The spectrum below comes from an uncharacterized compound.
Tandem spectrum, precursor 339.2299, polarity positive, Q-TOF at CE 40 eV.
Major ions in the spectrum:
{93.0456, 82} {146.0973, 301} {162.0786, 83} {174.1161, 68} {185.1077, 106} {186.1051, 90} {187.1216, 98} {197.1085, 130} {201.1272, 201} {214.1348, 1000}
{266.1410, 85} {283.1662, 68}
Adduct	[M+H]+
Neutral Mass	338.2219
Fragments	266.1410 C15H16N5+, 214.1348 C13H16N3+, 201.1272 C12H15N3+, 197.1085 C13H13N2+, 186.1051 C11H12N3+, 185.1077 C12H13N2+, 162.0786 C7H8N5+, 93.0456 C5H5N2+
Formula	C19H26N6
Smiles	Cc1ccc(C)c(-n2ncc(NCc3ncnn3C(C)(C)C)c2C)c1
